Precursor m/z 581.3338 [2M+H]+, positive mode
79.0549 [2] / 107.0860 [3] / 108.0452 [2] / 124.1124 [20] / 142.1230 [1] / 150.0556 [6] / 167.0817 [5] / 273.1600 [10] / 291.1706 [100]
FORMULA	C16H22N2O3
FRAGMENTS	291.1706 C16H23N2O3+; 273.1600 C16H21N2O2+; 167.0817 C8H11N2O2+; 150.0556 C8H8NO2+; 124.1124 C8H14N+; 107.0860 C8H11+
SMILES	O=C(CCc1ccc(=O)[nH]c1)N1CCC(O)C12CCCC2
INSTRUMENT	Bruker timsTOF Pro 2
COLLISION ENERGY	stepped 20/40/60 eV
CCS	227.9
